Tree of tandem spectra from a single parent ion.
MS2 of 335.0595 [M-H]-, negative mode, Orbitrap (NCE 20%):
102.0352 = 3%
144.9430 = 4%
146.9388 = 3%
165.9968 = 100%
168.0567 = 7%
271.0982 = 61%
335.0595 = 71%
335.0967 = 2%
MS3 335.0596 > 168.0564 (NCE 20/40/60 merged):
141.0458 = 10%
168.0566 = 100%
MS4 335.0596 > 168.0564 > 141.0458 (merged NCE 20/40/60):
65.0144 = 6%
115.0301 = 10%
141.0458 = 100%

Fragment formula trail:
C17H11N4O2S- -(C7H5NO2S)-> C10H6N3- -(CHN)-> C9H5N2-
Formula: C17H12N4O2S
Class: Benzene and substituted derivatives / Sulfanilides
Smiles: Cc1ccc(NS(=O)(=O)c2cccc(C#N)c2)c2[nH]cc(C#N)c12
